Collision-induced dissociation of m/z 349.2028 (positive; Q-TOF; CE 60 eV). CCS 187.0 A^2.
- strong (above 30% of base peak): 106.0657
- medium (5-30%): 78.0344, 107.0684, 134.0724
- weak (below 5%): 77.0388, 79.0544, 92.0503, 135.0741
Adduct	[M+H]+
Neutral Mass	348.1950
Precursor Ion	C21H25N4O+
Fragments	134.0724 C7H8N3+; 106.0657 C7H8N+; 78.0344 C5H4N+
Formula	C21H24N4O
Rdbe	12
Groups	amide; benzene ring; pyridine; imidazole
Smiles	O=C(CCC1CCC1)Nc1nc2ccccc2n1CCc1ccccn1
